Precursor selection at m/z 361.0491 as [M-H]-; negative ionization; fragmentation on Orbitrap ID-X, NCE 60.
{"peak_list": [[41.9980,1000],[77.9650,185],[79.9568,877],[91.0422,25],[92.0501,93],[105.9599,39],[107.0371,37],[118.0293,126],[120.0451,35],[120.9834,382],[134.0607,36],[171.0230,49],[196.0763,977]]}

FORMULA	C16H14N2O6S
CLASS	Benzenoids > Benzene and substituted derivatives > Anilides
GROUPS	carboxylic acid, amide, sulfonamide, benzene ring
SMILES	CC(=O)NS(=O)(=O)c1ccc(NC(=O)c2ccccc2C(=O)O)cc1
NAME	Phthalylsulfacetamide
